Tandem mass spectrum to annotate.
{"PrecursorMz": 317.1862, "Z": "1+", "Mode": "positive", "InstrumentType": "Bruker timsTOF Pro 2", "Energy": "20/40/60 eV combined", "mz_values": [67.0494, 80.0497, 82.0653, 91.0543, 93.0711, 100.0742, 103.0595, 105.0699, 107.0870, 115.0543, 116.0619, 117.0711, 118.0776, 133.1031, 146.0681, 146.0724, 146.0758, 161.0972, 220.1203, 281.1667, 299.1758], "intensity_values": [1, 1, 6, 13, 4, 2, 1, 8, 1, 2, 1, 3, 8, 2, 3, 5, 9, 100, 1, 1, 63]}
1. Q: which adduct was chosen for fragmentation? [M+H]+
2. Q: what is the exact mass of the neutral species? 316.1787
3. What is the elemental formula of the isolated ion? C18H25N2O3+
4. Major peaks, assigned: 299.1758 C18H23N2O2+; 161.0972 C11H13O+; 146.0724 C10H10O+; 118.0776 C9H10+; 117.0711 C9H9+; 82.0653 C5H8N+
5. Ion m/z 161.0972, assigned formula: C11H13O+
6. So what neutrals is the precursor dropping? H2O (water) to 299.1758
7. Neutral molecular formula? C18H24N2O3
8. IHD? 8
9. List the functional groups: amide, alcohol, benzene ring, alkyne
10. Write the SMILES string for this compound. C#CCC(CO)NC(=O)CNC(=O)c1ccc(C(C)(C)C)cc1
